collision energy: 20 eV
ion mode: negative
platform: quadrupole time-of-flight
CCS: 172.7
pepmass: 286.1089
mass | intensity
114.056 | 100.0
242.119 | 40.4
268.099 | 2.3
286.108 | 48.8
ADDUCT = [M-H]-
CANDIDATE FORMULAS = C7H19FN5O4P (+1.1 ppm), C16H17NO4 (+1.5 ppm), C10H18N5O3P (+5.1 ppm), C17H18FNS (+6.2 ppm), C6H19Cl2N9 (+7.4 ppm); 31 CHNOPSFCl formulas within 10 ppm
FORMULA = C16H17NO4
FRAGMENTS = 242.119 C15H16NO2-; 114.056 C5H8NO2-
SMILES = O=C(O)C1CCCN1C(=O)CCc1cc2ccccc2o1
